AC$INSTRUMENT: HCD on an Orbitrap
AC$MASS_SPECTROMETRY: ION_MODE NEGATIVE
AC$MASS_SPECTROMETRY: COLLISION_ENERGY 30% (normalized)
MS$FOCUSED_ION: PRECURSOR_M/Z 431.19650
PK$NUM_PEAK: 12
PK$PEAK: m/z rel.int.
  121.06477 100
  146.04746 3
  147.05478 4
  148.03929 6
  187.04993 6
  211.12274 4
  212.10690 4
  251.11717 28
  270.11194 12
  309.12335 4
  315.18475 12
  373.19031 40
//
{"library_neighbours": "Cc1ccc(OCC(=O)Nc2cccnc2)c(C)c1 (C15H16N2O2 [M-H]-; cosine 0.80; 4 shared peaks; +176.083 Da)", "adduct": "[M-H]-", "candidate_formulas": "C17H34ClFN2O7 (-0.2 ppm), C16H34F2N4O3S2 (-0.6 ppm), C26H28N2O4 (-2.6 ppm), C16H31F3N4O4S (+4.5 ppm), C14H34ClN6O5P (+4.8 ppm); 70 CHNOPSFCl formulas within 5 ppm", "formula": "C26H28N2O4", "fragments": "373.19031 C24H25N2O2-; 309.12335 C18H17N2O3-; 251.11717 C16H15N2O-; 212.10690 C14H14NO-; 211.12274 C14H15N2-; 187.04993 C10H7N2O2-; 148.03929 C8H6NO2-; 121.06477 C8H9O-", "smiles": "Cc1cccc(C)c1OCC(=O)Nc1cccc(NC(=O)COc2c(C)cccc2C)c1"}
